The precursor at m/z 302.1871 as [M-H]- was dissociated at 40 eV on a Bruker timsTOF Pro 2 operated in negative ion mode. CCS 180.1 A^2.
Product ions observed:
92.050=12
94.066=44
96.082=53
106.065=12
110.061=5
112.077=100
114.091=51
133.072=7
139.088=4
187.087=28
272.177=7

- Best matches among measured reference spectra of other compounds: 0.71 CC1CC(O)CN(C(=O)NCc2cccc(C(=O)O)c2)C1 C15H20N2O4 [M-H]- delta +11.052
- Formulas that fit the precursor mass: C17H25N3O2 (-1.0 ppm), C12H26ClN7 (+1.8 ppm), C15H30NO3P (-6.4 ppm), C16H30ClNO2 (-7.0 ppm); 10 CHNOPSFCl formulas within 10 ppm
- Formula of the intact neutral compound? C17H25N3O2
- From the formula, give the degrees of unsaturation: 7
- Structure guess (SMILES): CC1CCN(C(=O)NC2CCN(c3ccccc3)C2)C1CO
